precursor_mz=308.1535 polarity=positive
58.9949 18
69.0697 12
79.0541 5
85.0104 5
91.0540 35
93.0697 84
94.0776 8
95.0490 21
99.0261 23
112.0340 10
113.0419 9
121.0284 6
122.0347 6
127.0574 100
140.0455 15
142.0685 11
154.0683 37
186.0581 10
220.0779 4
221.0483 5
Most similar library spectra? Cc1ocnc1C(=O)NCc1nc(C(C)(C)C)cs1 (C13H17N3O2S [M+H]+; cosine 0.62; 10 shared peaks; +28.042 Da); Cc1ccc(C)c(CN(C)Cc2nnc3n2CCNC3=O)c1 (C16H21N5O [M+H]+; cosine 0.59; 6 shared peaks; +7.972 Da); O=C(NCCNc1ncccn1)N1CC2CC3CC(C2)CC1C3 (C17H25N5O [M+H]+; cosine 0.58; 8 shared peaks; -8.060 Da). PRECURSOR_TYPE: [M+H]+. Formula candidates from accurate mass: C14H21N5OS (-1.5 ppm), C15H27Cl2NO (-2.4 ppm), C16H22ClN3O (+3.5 ppm); 11 CHNOPSFCl formulas within 5 ppm. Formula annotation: C14H21N5OS. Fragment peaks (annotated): 221.0483 C9H9N4OS+; 154.0683 C8H12NS+; 142.0685 C7H12NS+; 122.0347 C5H4N3O+. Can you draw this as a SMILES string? CN(C)C(=O)c1cn[nH]c1NCc1ncc(C(C)(C)C)s1. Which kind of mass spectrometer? Orbitrap ID-X. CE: NCE 60%.
